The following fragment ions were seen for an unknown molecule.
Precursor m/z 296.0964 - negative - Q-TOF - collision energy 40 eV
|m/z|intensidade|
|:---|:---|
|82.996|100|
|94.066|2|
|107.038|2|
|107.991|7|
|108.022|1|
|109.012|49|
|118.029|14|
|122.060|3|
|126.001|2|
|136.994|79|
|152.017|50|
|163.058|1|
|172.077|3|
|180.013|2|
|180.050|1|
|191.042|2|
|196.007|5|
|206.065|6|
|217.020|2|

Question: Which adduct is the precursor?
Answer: [M-H]-
Question: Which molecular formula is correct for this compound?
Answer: C14H19NO4S
Question: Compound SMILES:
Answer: CCOC1CC(NC(=O)c2ccsc2)(C(=O)O)C1(C)C
